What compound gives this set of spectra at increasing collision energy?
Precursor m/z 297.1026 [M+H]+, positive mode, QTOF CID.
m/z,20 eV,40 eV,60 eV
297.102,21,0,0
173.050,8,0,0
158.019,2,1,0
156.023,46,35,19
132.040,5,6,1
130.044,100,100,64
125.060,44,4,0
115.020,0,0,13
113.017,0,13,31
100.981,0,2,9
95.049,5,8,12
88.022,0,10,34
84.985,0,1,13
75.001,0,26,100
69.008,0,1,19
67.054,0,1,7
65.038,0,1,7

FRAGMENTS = 156.023 C5H6N3OS+; 130.044 C4H8N3S+; 125.060 C7H9O2+; 113.017 C4H5N2S+; 95.049 C6H7O+; 84.985 C2HN2S+
FORMULA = C12H16N4O3S
SMILES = CCc1nnc(NC(=O)NC(COC)c2ccco2)s1
